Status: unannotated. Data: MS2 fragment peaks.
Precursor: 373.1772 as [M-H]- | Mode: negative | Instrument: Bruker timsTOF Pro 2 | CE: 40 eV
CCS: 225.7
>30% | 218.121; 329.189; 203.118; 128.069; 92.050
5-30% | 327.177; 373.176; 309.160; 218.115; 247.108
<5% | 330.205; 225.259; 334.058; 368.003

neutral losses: CO2 (carbon dioxide) to 329.189
formula: C20H26N2O5
smiles: CC1CC(C(=O)Nc2ccc(C(=O)N3CCC(C(=O)O)CC3)cc2)CCO1
name: 1-[4-(2-methyloxane-4-amido)benzoyl]piperidine-4-carboxylic acid
